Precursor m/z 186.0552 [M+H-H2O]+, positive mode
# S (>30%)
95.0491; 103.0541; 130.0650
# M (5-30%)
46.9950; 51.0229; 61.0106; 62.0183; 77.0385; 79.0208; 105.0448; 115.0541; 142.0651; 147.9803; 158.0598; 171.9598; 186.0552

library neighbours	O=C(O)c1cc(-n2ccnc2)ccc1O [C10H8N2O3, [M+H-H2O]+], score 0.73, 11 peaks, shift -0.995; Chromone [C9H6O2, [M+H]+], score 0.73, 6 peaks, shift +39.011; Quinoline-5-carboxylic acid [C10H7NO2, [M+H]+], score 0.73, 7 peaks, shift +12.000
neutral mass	203.0582
candidate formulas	C11H9NO3 (+1.2 ppm), C9H11F2NS (+2.3 ppm), C6H12F3NOS (-3.4 ppm), C8H10FNO4 (-4.4 ppm)
formula	C11H9NO3
fragments	158.0598 C10H8NO+; 142.0651 C10H8N+; 130.0650 C9H8N+; 77.0385 C6H5+
neutral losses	CO (carbon monoxide) to 158.0598, CO2 (carbon dioxide) to 142.0651
smiles	Cc1cccc2c(=O)c(C(=O)O)c[nH]c12
name	4-hydroxy-8-methylquinoline-3-carboxylic acid
instrument	Orbitrap ID-X, MSn scans merged into one pseudo-MS2
collision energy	merged NCE 20/40/45/60
